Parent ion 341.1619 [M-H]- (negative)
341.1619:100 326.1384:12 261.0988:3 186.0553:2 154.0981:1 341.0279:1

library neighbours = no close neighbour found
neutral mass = 342.1692
candidate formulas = C18H22N4O3 (0.0 ppm), C12H28Cl2N6O (-2.9 ppm), C12H23N8O2P (+3.0 ppm), C15H29ClF2N2S (-4.8 ppm); 25 CHNOPSFCl formulas within 5 ppm
formula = C18H22N4O3
fragments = 326.1384 C17H18N4O3-
smiles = COc1ccc2[nH]cc(CC(=O)N3CCC4C(C3)NC(=O)N4C)c2c1
name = (3aR,7aS)-5-[2-(5-methoxy-1H-indol-3-yl)acetyl]-1-methyl-octahydro-1H-imidazo[4,5-c]pyridin-2-one
instrument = Orbitrap ID-X
collision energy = NCE 20%
